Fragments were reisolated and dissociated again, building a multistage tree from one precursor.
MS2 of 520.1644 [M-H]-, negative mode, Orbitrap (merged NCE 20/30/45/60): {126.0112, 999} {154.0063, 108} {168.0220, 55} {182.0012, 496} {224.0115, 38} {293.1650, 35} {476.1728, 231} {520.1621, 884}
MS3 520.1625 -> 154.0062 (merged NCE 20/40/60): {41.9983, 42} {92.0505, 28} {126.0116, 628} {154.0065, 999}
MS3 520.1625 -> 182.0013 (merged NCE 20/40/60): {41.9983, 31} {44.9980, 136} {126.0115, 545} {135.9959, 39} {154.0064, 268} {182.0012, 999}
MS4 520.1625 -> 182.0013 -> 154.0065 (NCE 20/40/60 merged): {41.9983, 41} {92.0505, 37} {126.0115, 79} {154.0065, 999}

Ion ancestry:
C28H27ClN3O5- -(C21H22N2O4)-> C7H5ClNO-
C28H27ClN3O5- -(C20H22N2O3)-> C8H5ClNO2- -(CO)-> C7H5ClNO-
Question: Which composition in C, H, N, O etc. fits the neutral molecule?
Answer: C28H28ClN3O5
Question: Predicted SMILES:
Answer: O=C(COCC(=O)N1CCN(C(c2ccccc2)c2ccccc2)CC1)Nc1ccc(Cl)cc1C(=O)O
